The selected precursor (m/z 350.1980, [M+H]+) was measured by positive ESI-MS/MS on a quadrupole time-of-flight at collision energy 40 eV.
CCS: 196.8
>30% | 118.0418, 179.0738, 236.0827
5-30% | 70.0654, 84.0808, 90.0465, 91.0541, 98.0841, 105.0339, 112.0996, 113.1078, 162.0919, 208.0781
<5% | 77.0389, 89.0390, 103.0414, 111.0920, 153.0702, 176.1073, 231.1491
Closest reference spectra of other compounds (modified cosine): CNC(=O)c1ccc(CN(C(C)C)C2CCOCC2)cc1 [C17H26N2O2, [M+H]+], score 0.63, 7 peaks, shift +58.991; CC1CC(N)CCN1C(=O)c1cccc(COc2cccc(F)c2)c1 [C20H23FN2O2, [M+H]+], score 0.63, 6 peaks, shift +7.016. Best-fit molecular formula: C20H23N5O. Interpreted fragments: 236.0827 C14H10N3O+, 118.0418 C6H4N3+, 113.1078 C6H13N2+, 112.0996 C6H12N2+, 105.0339 C7H5O+, 91.0541 C7H7+, 90.0465 C7H6+, 84.0808 C5H10N+. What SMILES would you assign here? C(c1ccc(C(=O)N2CCN(C)CC2C)cc1)n1nnc2ccccc21.
